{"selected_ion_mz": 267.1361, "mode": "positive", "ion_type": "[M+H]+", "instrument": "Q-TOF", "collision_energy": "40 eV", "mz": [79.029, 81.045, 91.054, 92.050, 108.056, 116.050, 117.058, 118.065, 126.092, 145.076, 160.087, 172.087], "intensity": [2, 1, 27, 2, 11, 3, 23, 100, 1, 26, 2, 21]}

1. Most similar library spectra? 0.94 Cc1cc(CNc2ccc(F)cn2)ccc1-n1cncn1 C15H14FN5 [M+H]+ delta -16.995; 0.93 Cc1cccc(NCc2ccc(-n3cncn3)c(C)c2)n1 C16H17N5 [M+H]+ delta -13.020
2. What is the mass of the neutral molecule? 266.1280
3. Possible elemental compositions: C11H15FN6O (-1.2 ppm), C12H23ClO4 (+1.3 ppm), C14H14N6 (+3.1 ppm), C13H24ClFS (+6.4 ppm); 18 CHNOPSFCl formulas within 10 ppm
4. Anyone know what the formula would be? C14H14N6
5. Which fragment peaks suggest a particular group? 91.054 = benzyl/tropylium
6. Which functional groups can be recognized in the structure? benzene ring; pyrimidine
7. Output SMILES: Cc1cc(CNc2ncccn2)ccc1-n1cncn1
